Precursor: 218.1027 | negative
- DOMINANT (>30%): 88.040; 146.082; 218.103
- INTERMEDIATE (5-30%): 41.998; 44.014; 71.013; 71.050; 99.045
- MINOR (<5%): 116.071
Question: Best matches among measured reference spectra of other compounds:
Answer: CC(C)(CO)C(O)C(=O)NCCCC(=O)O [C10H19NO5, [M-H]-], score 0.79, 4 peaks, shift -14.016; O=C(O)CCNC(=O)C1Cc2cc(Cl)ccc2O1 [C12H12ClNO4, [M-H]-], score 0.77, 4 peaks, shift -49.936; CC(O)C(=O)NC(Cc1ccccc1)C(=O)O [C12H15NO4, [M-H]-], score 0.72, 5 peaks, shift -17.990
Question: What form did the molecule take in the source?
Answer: [M-H]-
Question: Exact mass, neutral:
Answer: 219.1107
Question: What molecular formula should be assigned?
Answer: C9H17NO5
Question: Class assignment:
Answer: Organic oxygen compounds > Organooxygen compounds > Alcohols and polyols
Question: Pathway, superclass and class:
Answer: Amino acids and Peptides / Small peptides
Question: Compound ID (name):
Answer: pantothenic acid
Question: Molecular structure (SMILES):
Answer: CC(C)(CO)C(O)C(=O)NCCC(=O)O
Question: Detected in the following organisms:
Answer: Caenorhabditis elegans
Question: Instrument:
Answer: Orbitrap ID-X
Question: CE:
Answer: NCE 20/30/60 merged
